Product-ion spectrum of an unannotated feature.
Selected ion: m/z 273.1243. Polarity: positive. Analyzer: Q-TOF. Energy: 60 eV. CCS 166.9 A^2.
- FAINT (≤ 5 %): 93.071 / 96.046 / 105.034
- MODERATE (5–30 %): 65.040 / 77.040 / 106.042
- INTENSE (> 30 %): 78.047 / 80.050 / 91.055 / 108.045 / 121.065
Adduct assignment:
[M+H]+
What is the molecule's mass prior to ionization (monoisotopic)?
272.1161
What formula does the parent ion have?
C15H17N2O3+
Annotate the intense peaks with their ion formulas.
121.065 C8H9O+, 108.045 C6H6NO+, 106.042 C7H6O+, 91.055 C7H7+, 80.050 C5H6N+, 78.047 C6H6+, 77.040 C6H5+, 65.040 C5H5+
How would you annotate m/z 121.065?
C8H9O+
Which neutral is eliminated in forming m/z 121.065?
C7H8N2O2
Which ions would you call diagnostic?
91.055 = benzyl/tropylium; 77.040 = phenyl
What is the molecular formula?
C15H16N2O3
RDBE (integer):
9
Functional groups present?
amide; phenol; methoxy; benzene ring; pyridine
Candidate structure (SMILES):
COc1cccc(CC(=O)NCc2ncccc2O)c1
